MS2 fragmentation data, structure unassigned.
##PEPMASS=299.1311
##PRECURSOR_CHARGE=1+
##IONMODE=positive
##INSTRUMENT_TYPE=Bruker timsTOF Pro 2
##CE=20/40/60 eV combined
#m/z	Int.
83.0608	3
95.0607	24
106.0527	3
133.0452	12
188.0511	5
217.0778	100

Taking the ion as [M+H]+, the neutral mass is 299.1311 - 1.0073 = 298.1238 Da.
Formula: C16H15FN4O, +2.8 ppm, RDBE 11 (one of 32 candidates at 10 ppm).
Breaking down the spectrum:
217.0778 C12H10FN2O+, loss of C4H6N2
188.0511 C11H7FNO+, loss of C5H9N3
106.0527 C6H6N2+, loss of C10H10FN2O
95.0607 C5H7N2+, loss of C11H9FN2O
Correct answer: Cn1cc(CNc2ccc(Oc3ccc(F)cc3)cn2)cn1 with formula C16H15FN4O
